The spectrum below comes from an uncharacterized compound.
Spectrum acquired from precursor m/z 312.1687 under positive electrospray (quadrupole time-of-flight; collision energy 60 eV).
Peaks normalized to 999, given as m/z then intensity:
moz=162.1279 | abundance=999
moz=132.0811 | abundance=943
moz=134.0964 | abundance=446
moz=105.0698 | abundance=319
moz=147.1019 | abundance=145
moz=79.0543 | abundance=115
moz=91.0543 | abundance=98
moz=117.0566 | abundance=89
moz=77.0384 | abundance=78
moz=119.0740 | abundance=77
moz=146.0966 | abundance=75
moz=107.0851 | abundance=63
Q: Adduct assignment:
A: [M+Na]+
Q: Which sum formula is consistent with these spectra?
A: C16H23N3O2
Q: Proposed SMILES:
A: C(=C)CNC(=O)NC(=O)CN(CC)c1cc(C)ccc1C
